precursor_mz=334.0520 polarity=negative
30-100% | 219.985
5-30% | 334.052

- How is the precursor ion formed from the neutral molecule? [M-H]-
- Formula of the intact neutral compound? C13H18ClNO5S
- What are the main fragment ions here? 219.985 C7H7ClNO3S-
- Detected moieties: carboxylic acid; methoxy; sulfonamide; benzene ring; aryl chloride
- Suggested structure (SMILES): COc1cc(Cl)ccc1S(=O)(=O)NCC(C(=O)O)C(C)C
- Which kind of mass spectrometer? Bruker timsTOF Pro 2
- Energy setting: 20 eV
- CCS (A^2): 170.4
